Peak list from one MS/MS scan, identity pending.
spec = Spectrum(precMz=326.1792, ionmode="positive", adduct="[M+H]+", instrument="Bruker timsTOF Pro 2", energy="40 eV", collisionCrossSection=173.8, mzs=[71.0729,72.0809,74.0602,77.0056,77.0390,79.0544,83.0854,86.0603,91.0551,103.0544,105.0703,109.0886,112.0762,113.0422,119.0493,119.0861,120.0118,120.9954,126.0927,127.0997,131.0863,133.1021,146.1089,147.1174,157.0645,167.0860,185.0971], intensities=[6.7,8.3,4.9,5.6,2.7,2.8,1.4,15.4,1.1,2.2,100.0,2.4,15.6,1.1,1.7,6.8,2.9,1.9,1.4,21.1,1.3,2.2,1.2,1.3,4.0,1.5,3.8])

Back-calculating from [M+H]+, 326.1792 - 1.0073 yields a neutral mass of 325.1719 Da.
Candidates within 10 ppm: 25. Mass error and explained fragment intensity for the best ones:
C15H21F2N5O +1.6 ppm, 95%
C17H27NO3S +2.3 ppm, 95%
C17H24FNO4 +9.2 ppm, 90%
C14H23N5O4 -9.5 ppm, 90%
No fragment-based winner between C17H27NO3S and C15H21F2N5O; C17H27NO3S is assigned (+2.3 ppm, RDBE 5).
Major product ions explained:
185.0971 C13H13O+, loss of C4H15NO2S
157.0645 C11H9O+, loss of C6H19NO2S
127.0997 C7H13NO+, loss of C10H15O2S
119.0861 C9H11+, loss of C8H17NO3S
86.0603 C4H8NO+, loss of C13H20O2S
77.0056 C2H5OS+, loss of C15H23NO2
74.0602 C3H8NO+, loss of C14H20O2S
72.0809 C4H10N+, loss of C13H18O3S
71.0729 C4H9N+, loss of C13H19O3S
The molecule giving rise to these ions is Cc1ccccc1C(C)(C)CNC(=O)C(C)S(=O)(=O)C(C)C (C17H27NO3S).
